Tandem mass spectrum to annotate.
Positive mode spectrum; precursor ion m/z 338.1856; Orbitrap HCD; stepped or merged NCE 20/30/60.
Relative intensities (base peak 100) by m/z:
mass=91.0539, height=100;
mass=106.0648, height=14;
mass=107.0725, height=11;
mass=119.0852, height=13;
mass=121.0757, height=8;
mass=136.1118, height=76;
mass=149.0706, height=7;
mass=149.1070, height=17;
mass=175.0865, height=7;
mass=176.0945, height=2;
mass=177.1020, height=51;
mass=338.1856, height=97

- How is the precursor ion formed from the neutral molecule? [M+H]+
- What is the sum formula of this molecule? C20H23N3O2
- Any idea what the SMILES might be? CCN1C(=O)Cc2cc(NC(=O)NCCCc3ccccc3)ccc21
